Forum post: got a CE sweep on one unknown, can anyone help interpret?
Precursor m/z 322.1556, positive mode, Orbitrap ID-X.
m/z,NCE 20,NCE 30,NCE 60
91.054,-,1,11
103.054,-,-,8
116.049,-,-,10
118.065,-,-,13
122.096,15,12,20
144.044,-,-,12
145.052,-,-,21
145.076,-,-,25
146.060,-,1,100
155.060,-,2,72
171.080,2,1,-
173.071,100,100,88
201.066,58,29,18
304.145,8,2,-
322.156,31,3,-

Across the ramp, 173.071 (C10H9N2O+) is the base peak at the low end and 146.060 (C9H8NO+) at the high end.
{"adduct": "[M+H]+", "formula": "C19H19N3O2", "smiles": "c1cccc2c(CC(=O)Nc3ccc(C)cc3C)nn(C)c(=O)c12"}
